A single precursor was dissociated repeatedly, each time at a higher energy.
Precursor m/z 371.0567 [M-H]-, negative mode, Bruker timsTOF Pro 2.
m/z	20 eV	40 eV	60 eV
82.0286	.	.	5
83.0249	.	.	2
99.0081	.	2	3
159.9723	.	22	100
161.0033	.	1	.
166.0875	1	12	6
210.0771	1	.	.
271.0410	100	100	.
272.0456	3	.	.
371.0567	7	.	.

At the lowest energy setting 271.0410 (C12H13Cl2N2O-) is the base peak; at the highest, 159.9723 (C6H4Cl2N-) is.
Can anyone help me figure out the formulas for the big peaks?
271.0410 C12H13Cl2N2O-, 166.0875 C9H12NO2-, 159.9723 C6H4Cl2N-
Which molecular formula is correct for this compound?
C16H18Cl2N2O4
Output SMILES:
O=C(O)CCC(=O)N1CCCCC1C(=O)Nc1cc(Cl)ccc1Cl
